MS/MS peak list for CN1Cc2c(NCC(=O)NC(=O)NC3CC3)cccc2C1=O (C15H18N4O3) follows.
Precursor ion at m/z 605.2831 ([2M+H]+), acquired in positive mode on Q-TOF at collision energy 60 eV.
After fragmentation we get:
* 303.1458 (2)
* 246.0879 (91)
* 221.1063 (12)
* 220.1086 (100)
* 175.0871 (67)
* 163.0870 (5)
* 161.0712 (4)
* 144.0450 (4)
* 141.0664 (9)
* 118.0659 (9)
CCS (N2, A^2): 223.0
